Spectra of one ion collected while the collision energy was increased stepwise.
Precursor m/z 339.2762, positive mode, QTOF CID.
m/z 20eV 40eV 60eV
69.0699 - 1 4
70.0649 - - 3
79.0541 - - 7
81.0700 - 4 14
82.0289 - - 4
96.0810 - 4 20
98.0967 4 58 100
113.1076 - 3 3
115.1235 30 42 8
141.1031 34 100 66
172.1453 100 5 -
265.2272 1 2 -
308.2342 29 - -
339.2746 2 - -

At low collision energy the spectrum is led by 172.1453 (C8H18N3O+); at high energy, 98.0967 (C6H12N+) takes over.
So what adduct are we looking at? [M+H]+
Which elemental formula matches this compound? C18H34N4O2
Resolved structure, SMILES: CCC1CCCCC1CNC(=O)N1CCCCC1CNC(=O)NC
